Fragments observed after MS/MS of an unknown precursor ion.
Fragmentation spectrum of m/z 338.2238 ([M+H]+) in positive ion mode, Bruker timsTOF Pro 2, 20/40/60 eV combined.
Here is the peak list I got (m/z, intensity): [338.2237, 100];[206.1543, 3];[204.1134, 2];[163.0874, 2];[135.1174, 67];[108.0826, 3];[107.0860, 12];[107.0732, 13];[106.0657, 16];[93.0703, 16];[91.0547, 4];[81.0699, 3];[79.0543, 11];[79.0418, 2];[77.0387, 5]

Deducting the [M+H]+ adduct from the precursor gives 338.2238 - 1.0073 = 337.2165 Da.
Elemental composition C21H27N3O (+3.3 ppm, RDBE 10), picked from 16 formulas within 10 ppm.
Peak-by-peak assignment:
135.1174 C10H15+, loss of C11H13N3O
107.0860 C8H11+, loss of C13H17N3O
107.0732 C7H9N+, loss of C14H19N2O
106.0657 C7H8N+, loss of C14H20N2O
93.0703 C7H9+, loss of C14H19N3O
79.0543 C6H7+, loss of C15H21N3O
77.0387 C6H5+, loss of C15H23N3O
Substructure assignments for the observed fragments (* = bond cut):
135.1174 *C12CC3CC(CC(C3)C1)C2
107.0732 *C(C)c1cccnc1
106.0657 *C(C)c1cccnc1
Answer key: N-(adamantan-1-yl)-N-(2-cyanoethyl)-2-(pyridin-3-yl)propanamide (C21H27N3O); SMILES CC(C(=O)N(CCC#N)C12CC3CC(CC(C3)C1)C2)c1cccnc1
